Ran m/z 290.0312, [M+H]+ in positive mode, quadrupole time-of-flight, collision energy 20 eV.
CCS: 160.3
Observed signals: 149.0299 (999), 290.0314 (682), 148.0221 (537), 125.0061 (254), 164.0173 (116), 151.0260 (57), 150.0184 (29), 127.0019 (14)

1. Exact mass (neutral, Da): 289.0231
2. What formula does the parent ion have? C14H12NO2S2+
3. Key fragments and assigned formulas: 149.0299 C8H7NS+, 148.0221 C8H6NS+, 125.0061 C6H5OS+
4. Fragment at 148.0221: C8H6NS+
5. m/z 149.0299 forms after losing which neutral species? C6H5O2S
6. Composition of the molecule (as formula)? C14H11NO2S2
7. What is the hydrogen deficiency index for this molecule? 10
8. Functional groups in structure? benzene ring, thiazole
9. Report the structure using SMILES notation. O=S(=O)(Cc1nc2ccccc2s1)c1ccccc1
